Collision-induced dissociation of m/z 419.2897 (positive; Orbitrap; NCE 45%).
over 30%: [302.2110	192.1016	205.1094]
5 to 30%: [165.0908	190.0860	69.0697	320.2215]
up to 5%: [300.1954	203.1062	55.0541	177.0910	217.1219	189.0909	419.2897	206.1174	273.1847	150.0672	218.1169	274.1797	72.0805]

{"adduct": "[M+H]+", "candidate_formulas": "C14H36F2N8O4 (-0.8 ppm), C19H38F4N2O3 (+1.4 ppm), C24H38N2O4 (-1.8 ppm), C17H38N8O2S (-3.4 ppm), C25H34N6 (-5.0 ppm); 18 CHNOPSFCl formulas within 5 ppm", "formula": "C24H38N2O4", "fragments": "302.2110 C19H28NO2+, 205.1094 C12H15NO2+, 192.1016 C11H14NO2+, 190.0860 C11H12NO2+, 165.0908 C10H13O2+", "smiles": "COc1cc2c(cc1OC)C1CC(OC(=O)C(N)C(C)C)C(CC(C)C)CN1CC2", "name": "Valbenazine"}
